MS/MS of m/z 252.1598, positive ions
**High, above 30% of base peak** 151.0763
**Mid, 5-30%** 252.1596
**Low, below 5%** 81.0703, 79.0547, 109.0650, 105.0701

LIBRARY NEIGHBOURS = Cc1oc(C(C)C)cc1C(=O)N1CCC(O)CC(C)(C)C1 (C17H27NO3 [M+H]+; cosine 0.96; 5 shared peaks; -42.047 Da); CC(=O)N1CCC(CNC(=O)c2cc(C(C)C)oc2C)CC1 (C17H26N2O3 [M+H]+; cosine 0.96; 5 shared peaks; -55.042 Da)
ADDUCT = [M+H]+
NEUTRAL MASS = 251.1521
CANDIDATE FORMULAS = C7H21N7OS (-1.2 ppm), C14H21NO3 (+1.5 ppm), C9H22ClN5O (+4.9 ppm); 8 CHNOPSFCl formulas within 10 ppm
FORMULA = C14H21NO3
FRAGMENTS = 151.0763 C9H11O2+, 81.0703 C6H9+
RDBE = 5
SMILES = C(=O)(NCC1CCCO1)c1cc(C(C)C)oc1C
INSTRUMENT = Bruker timsTOF Pro 2
COLLISION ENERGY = stepped 20/40/60 eV
CCS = 163.6
